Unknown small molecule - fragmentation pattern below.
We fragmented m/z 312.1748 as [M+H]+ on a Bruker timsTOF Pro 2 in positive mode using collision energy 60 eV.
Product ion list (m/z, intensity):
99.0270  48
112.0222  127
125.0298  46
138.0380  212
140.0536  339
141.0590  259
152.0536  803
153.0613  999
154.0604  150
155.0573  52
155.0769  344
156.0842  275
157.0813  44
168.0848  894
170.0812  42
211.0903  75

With [M+H]+ as the ion type, we get M = 312.1748 - 1.0073 = 311.1675.
There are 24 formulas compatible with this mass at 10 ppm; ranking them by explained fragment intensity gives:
C15H25N3O2S +2.5 ppm, 88%
C17H23F2NO2 -6.9 ppm, 80%
C12H21N7O3 -9.8 ppm, 76%
C8H22FN9OS +7.4 ppm, 74%
C12H23F2N3O4 +6.0 ppm, 73%
Best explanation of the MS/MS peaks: C15H25N3O2S (+2.5 ppm, RDBE 5).
Main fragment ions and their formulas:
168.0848 C9H14NS+, loss of C6H12N2O2
155.0769 C8H13NS+, loss of C7H13N2O2
153.0613 C8H11NS+, loss of C7H15N2O2
152.0536 C8H10NS+, loss of C7H16N2O2
140.0536 C7H10NS+, loss of C8H16N2O2
Spectrum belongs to 3-[2-(4-tert-butyl-1,3-thiazol-2-yl)ethyl]-1-[(oxolan-3-yl)methyl]urea (C15H25N3O2S); structure given as CC(C)(C)c1csc(CCNC(=O)NCC2CCOC2)n1.
